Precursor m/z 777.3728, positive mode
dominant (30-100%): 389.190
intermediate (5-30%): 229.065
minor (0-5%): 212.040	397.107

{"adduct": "[2M+H]+", "formula": "C21H28N2O3S", "groups": "amide; sulfonamide; benzene ring", "smiles": "C(CC)C(CCc1ccccc1)NS(=O)(=O)c1ccc(C)c(NC(C)=O)c1", "instrument": "Bruker timsTOF Pro 2", "collision_energy": "20 eV", "ccs": "257.1"}
